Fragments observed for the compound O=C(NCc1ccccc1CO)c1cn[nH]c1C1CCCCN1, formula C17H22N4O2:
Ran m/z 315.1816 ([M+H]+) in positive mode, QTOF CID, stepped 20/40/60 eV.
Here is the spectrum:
high, 30-100%: 315.183 [C17H23N4O2+]
mid, 5-30%: 77.039 [C6H5+], 91.055 [C7H7+], 93.071 [C7H9+], 106.066 [C7H8N+], 120.081 [C8H10N+], 121.071, 133.077 [C8H9N2+], 135.056 [C7H7N2O+], 161.072 [C9H9N2O+], 178.098 [C9H12N3O+], 297.172 [C17H21N4O+]
low, 0-5%: 80.051, 107.062 [C6H7N2+], 118.059, 132.068 [C8H8N2+], 138.092 [C8H12NO+], 150.067 [C7H8N3O+], 160.088 [C9H10N3+]
